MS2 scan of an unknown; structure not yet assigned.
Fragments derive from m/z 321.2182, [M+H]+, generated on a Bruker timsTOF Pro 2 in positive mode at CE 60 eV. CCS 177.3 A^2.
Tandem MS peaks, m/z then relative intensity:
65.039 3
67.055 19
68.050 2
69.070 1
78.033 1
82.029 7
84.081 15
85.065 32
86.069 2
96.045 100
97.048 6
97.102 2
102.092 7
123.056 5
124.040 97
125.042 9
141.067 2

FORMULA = C18H28N2O3
SMILES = Cc1cc(CC(=O)N(CC2CCCO2)C2CCC(C)CC2)no1
